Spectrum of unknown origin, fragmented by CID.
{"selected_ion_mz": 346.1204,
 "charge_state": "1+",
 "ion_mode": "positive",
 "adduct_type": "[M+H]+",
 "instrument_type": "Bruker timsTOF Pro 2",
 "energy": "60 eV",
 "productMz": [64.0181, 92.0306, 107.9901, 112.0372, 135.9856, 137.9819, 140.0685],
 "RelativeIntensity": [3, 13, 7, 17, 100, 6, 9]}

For [M+H]+ the neutral molecule weighs 346.1204 - 1.0073 = 345.1131.
Q: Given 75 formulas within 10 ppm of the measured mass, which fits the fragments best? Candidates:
C10H16FN9O2S -0.1 ppm, 100%
C14H17F2N3O5 -1.5 ppm, 100%
C15H18F3N3OS +2.5 ppm, 100%
C13H15N9OS +3.2 ppm, 96%
C13H20F4NO3P +4.1 ppm, 100%
Same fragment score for C15H18F3N3OS and C14H17F2N3O5; reported formula C15H18F3N3OS (error +2.5 ppm, RDBE 7).
What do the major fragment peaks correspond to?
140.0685 C5H9F3N+, loss of C10H10N2OS
135.9856 C6H2NOS+, loss of C9H17F3N2
112.0372 C3H5F3N+, loss of C12H14N2OS
107.9901 C5H2NS+, loss of C10H17F3N2O
92.0306 C3H4F2N+, loss of C12H15FN2OS
Cleavage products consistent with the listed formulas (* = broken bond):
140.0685 *CN(CC)CC(F)(F)F
135.9856 *C(=O)c1sccc1C#N
107.9901 *c1sccc1C#N
The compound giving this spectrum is 2-(3-{[ethyl(2,2,2-trifluoroethyl)amino]methyl}pyrrolidine-1-carbonyl)thiophene-3-carbonitrile, C15H18F3N3OS, SMILES CCN(CC1CCN(C(=O)c2sccc2C#N)C1)CC(F)(F)F.
